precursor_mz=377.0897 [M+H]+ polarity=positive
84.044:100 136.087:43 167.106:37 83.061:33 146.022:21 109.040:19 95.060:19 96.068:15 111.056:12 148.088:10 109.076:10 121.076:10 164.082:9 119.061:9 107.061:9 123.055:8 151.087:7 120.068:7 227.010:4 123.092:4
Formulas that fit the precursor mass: C14H13ClF4N6 (-0.6 ppm), C14H15F3N4O3S (+1.9 ppm), C24H12N2O3 (-6.3 ppm), C10H19Cl2F5N4O (-8.5 ppm); 164 CHNOPSFCl formulas within 10 ppm
What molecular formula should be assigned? C14H15F3N4O3S
Please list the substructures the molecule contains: sulfonamide, pyridine, pyrazole, trifluoromethyl
Top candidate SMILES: Cn1cc(C2OCCC2NS(=O)(=O)c2ccc(C(F)(F)F)nc2)cn1
MS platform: Bruker timsTOF Pro 2
Which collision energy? 40 eV
CCS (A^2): 183.1
